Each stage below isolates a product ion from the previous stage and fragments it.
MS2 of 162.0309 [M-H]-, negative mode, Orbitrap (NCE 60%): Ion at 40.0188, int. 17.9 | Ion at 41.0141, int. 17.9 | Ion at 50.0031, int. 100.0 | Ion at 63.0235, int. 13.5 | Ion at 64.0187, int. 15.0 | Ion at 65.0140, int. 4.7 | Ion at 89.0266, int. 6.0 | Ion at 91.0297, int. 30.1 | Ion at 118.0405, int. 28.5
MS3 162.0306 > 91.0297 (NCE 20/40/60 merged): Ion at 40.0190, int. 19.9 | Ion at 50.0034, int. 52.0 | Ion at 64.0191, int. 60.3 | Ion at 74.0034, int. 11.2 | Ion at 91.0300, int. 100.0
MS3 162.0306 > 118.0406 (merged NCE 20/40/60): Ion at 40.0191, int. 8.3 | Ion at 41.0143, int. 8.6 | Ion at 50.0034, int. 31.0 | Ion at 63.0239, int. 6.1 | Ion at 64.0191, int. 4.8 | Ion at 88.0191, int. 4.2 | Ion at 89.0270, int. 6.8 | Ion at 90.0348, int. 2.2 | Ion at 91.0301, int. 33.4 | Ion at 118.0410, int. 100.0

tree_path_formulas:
C7H4N3O2- -(CO2)-> C6H4N3-
Which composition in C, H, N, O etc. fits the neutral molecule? C7H5N3O2. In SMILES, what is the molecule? O=C(O)c1ccc2nncn2c1.
